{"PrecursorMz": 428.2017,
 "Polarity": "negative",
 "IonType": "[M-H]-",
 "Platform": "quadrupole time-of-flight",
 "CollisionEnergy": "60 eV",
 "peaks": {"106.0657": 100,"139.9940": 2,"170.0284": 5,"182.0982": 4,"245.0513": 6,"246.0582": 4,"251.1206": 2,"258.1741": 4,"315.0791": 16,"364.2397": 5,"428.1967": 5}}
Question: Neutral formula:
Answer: C23H31N3O3S
Question: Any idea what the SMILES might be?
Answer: Cc1cccc(NS(=O)(=O)c2cccc(C(=O)NC3CC(C)(C)NC(C)(C)C3)c2)c1
